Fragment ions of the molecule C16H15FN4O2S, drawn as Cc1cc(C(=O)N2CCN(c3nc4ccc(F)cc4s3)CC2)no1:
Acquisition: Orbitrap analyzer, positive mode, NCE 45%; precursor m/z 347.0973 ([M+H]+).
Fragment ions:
54.034:16 70.065:3 82.028:100 110.023:39 153.066:17 169.023:6 179.081:9 195.039:20 221.054:8 238.081:5 264.060:8 347.097:7
